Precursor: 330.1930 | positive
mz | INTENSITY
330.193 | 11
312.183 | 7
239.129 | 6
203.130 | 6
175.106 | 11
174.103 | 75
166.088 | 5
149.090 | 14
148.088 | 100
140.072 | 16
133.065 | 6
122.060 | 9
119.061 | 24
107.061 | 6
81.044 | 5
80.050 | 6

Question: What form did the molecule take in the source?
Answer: [M+H]+
Question: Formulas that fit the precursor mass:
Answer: C17H23N5O2 (+1.7 ppm), C16H28ClN3O2 (-3.9 ppm), C11H25F2N5O4 (-5.3 ppm), C16H27NO6 (+5.7 ppm), C10H28N5O5P (+8.9 ppm); 26 CHNOPSFCl formulas within 10 ppm
Question: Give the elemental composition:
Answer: C17H23N5O2
Question: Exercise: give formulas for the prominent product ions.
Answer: 312.183 C17H22N5O+; 239.129 C14H15N4+; 203.130 C11H15N4+; 174.103 C10H12N3+; 148.088 C8H10N3+; 140.072 C7H10NO2+; 122.060 C7H8NO+; 119.061 C7H7N2+
Question: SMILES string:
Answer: CN(C)C(=O)C1CC(=O)N(C2CN(c3ccnc(C4CC4)n3)C2)C1
Question: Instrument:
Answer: Bruker timsTOF Pro 2
Question: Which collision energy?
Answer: 40 eV
Question: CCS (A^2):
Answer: 182.9
